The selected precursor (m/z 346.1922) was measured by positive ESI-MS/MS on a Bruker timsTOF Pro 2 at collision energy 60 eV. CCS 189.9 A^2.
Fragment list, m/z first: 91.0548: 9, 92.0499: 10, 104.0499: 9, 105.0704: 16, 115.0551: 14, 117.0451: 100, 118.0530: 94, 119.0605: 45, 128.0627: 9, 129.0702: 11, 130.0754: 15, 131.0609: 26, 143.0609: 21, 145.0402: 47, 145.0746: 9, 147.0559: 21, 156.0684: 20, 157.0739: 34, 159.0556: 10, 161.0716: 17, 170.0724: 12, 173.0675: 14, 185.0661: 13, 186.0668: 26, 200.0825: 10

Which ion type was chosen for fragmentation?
[M+H]+
Neutral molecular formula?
C22H23N3O
Proposed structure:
c12cc[nH]c1cc(C(=O)N(C1CC1)C1CC(c3ccccc3C)C1)cn2
